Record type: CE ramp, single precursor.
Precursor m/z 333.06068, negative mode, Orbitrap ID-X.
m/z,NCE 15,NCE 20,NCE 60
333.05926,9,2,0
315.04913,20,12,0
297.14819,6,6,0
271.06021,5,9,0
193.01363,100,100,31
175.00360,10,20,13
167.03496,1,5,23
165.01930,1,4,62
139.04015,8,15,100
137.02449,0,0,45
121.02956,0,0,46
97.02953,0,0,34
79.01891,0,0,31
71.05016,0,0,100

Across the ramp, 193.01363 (C9H5O5-) is the base peak at the low end and 139.04015 (C7H7O3-) at the high end.
1. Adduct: [M-H]-
2. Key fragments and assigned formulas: 315.04913 C16H11O7-; 193.01363 C9H5O5-; 175.00360 C9H3O4-; 167.03496 C8H7O4-; 165.01930 C8H5O4-; 139.04015 C7H7O3-; 137.02449 C7H5O3-; 121.02956 C7H5O2-
3. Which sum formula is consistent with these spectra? C16H14O8
4. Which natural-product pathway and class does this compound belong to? Shikimates and Phenylpropanoids / Flavonoids / Dihydroflavonols
5. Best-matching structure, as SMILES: Cc1c(O)cc2c(c1O)C(=O)C(O)C(c1cc(O)c(O)c(O)c1)O2
6. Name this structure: Cedrin
7. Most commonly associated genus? Cedrus
